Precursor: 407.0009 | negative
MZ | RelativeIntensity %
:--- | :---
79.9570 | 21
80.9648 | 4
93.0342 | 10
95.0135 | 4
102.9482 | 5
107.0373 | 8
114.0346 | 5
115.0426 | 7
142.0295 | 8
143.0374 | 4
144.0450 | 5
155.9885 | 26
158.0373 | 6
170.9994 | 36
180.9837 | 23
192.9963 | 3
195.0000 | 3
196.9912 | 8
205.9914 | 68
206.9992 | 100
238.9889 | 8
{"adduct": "[M-H]-", "formula": "C16H12N2O7S2", "precursor_ion": "C16H11N2O7S2-", "diagnostic_ions": "79.9570 = SO3 radical anion", "groups": "phenol, sulfonic acid, benzene ring", "name": "Food Yellow 3 free acid", "smiles": "O=S(=O)(O)c1ccc(N=Nc2c(O)ccc3cc(S(=O)(=O)O)ccc23)cc1", "instrument": "Orbitrap ID-X", "collision_energy": "60% (normalized)"}
